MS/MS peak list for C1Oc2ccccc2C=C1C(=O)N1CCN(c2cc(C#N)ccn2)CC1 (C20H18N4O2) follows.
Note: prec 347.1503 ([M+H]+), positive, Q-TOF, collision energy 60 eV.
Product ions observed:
strong (>30%): 115.054 131.050
medium (5-30%): 103.054 77.038 159.045 89.039
weak (<5%): 105.034 102.046
CCS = 183.2
